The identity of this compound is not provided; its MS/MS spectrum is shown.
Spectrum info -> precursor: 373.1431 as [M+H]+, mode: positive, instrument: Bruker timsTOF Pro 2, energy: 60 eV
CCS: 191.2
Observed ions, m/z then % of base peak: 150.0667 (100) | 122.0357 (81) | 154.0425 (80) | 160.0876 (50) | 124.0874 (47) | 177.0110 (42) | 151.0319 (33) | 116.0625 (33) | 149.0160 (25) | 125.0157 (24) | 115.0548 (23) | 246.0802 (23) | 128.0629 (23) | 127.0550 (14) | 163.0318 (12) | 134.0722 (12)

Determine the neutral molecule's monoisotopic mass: 372.1353. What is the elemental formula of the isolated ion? C19H22ClN4O2+. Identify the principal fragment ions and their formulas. 154.0425 C8H9ClN+, 150.0667 C7H8N3O+, 122.0357 C5H4N3O+. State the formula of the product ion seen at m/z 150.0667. C7H8N3O+. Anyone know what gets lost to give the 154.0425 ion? C11H13N3O2. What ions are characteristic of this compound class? 125.0157 = chlorobenzyl. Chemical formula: C19H21ClN4O2. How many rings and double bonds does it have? 11. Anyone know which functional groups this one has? amide, lactam, benzene ring, pyrazole, aryl chloride. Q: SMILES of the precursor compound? CN1C(=O)CCC(C(=O)Nc2cc3n(n2)CCC3)C1c1cccc(Cl)c1.
